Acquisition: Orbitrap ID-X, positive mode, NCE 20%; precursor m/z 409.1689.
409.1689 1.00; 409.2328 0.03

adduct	[M+H]+
formula	C22H24N4O2S
